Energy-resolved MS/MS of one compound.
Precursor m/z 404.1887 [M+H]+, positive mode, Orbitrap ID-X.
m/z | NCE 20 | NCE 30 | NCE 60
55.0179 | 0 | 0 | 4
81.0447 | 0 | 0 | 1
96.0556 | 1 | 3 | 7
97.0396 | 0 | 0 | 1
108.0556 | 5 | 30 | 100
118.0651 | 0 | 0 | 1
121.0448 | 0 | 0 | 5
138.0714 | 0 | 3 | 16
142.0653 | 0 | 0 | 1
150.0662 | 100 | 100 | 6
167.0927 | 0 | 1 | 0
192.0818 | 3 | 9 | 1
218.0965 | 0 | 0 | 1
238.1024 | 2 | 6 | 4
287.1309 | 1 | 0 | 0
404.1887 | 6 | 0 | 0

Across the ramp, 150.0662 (C7H8N3O+) is the base peak at the low end and 108.0556 (C5H6N3+) at the high end.
What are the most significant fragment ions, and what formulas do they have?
150.0662 C7H8N3O+; 138.0714 C8H9FN+; 108.0556 C5H6N3+
Give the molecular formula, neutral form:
C23H22FN5O
Can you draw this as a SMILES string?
O=C(CCNc1ncccn1)NCC(c1ccc(F)cc1)c1c[nH]c2ccccc12
